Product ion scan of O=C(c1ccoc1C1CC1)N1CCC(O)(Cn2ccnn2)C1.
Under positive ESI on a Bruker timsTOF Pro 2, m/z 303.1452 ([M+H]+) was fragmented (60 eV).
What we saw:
    {77.039, 100}
    {79.055, 43}
    {107.050, 35}
    {121.029, 3}
    {135.046, 3}
    {109.029, 2}
